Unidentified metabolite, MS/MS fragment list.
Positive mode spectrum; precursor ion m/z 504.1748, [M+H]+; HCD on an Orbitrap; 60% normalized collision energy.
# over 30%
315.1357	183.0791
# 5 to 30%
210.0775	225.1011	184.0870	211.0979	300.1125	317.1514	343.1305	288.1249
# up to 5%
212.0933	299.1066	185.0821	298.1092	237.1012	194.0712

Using [M+H]+, the arithmetic 504.1748 - 1.0073 gives 503.1675 Da for M.
5 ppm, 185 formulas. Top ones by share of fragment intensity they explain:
C18H24F3N9O3S +0.1 ppm, 100%
C24H25N9S2 +0.2 ppm, 100%
C26H28F3N3S2 -0.3 ppm, 100%
C26H20F3N7O -1.2 ppm, 100%
Fragments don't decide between C26H20F3N7O and C24H25N9S2 here. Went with C26H20F3N7O (-1.2 ppm, RDBE 19).
Observed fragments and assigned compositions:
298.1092 C18H12N5+, loss of C8H9F3N2O
212.0933 C11H10N5+, loss of C15H11F3N2O
210.0775 C11H8N5+, loss of C15H13F3N2O
Which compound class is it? Benzenoids > Benzene and substituted derivatives > Anilides
Taken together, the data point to NVP-BHG712 isomer (C26H20F3N7O; Cc1ccc(C(=O)Nc2cccc(C(F)(F)F)c2)cc1Nc1nc(-c2cccnc2)nc2nn(C)cc12).
